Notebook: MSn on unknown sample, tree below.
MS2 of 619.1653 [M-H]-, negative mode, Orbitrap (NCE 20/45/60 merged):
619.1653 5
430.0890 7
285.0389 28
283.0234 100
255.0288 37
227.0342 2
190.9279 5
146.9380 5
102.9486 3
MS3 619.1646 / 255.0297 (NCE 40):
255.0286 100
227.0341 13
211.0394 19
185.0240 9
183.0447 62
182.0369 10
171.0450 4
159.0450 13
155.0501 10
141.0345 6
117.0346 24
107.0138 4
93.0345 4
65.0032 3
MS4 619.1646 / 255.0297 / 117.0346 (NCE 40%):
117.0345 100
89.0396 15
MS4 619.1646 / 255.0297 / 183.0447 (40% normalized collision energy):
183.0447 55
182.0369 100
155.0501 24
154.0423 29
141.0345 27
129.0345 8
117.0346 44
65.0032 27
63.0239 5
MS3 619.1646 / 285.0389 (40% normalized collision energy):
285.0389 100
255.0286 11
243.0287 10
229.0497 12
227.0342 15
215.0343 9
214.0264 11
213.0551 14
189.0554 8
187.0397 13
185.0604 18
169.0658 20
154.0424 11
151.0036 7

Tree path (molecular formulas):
C29H31O15-, minus C15H24O10 gives C14H7O5-
C29H31O15-, minus C14H22O9 gives C15H9O6-
Which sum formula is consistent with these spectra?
C29H32O15
Inferred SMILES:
c1cc(O)ccc1-c1oc2cc(OC3OC(C)C(O)C(O)C3O)cc(O)c2c(=O)c1OC1OC(C)C(O)C(OC(C)=O)C1O
Reported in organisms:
Psacalium megaphyllum
